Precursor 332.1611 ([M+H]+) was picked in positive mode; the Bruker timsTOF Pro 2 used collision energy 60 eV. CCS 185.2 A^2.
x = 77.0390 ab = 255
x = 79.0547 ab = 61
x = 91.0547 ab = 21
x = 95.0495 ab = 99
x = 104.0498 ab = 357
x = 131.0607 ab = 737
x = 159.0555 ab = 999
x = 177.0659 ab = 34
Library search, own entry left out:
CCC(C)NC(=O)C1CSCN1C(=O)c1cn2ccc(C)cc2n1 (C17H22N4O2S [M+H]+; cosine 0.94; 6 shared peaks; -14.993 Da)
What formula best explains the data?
C17H21N3O4
Fragment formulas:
159.0555 C9H7N2O+, 131.0607 C8H7N2+, 104.0498 C7H6N+, 95.0495 C6H7O+, 77.0390 C6H5+
Can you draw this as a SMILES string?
Cc1ccn2cc(C(=O)NCC(C(=O)O)C3CCOCC3)nc2c1
Name:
3-({7-methylimidazo[1,2-a]pyridin-2-yl}formamido)-2-(oxan-4-yl)propanoic acid
